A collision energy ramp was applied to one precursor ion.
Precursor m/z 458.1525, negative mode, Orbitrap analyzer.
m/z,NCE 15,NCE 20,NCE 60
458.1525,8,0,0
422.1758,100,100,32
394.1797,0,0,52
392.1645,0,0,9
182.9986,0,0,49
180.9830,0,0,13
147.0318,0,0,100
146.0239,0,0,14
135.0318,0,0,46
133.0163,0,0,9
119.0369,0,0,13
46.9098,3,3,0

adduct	[M+Cl]-
fragments	422.1758 C20H28N3O5S-; 394.1797 C19H28N3O4S-
formula	C20H29N3O5S
smiles	c1(S(=O)(=O)N2CCC(C(=O)N(CCC)CCC)CC2)ccc2c(c1)NC(=O)CO2
